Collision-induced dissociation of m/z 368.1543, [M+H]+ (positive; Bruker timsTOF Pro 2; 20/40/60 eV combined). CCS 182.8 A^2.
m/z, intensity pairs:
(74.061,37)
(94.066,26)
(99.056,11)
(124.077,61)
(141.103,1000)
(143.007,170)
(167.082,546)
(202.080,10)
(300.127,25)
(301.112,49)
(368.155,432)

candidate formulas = C18H23ClFN3O2 (+2.0 ppm), C15H27Cl2F4N (+3.7 ppm), C19H26FNOS2 (+8.3 ppm), C16H31ClNO2PS (-8.6 ppm); 73 CHNOPSFCl formulas within 10 ppm
formula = C18H23ClFN3O2
smiles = CC(C)(CNC(=O)N1CC(NC(=O)C2CC2)C1)c1cccc(Cl)c1F
